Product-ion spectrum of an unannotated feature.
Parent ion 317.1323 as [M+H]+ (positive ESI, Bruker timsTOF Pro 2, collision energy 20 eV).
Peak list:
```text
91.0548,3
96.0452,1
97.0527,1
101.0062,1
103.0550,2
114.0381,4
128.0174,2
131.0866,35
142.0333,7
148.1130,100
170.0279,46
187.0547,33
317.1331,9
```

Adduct [M+H]+ -> M = 317.1323 - 1.0073 = 316.1250 Da
Taking C17H20N2O2S from the 52 candidates at 10 ppm (+1.5 ppm error, RDBE 9).
The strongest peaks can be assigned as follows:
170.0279 C7H8NO2S+, loss of C10H13N
148.1130 C10H14N+, loss of C7H7NO2S
142.0333 C6H8NOS+, loss of C11H13NO
131.0866 C10H11+, loss of C7H10N2O2S
114.0381 C5H8NS+, loss of C12H13NO2
Likely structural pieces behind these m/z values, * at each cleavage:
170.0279 *C(=O)CSCc1cc(C)no1
148.1130 *NCC1(c2ccccc2)CC1
142.0333 *CSCc1cc(C)no1
131.0866 *CC1(c2ccccc2)CC1
Everything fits Cc1cc(CSCC(=O)NCC2(c3ccccc3)CC2)on1, a C17H20N2O2S molecule.
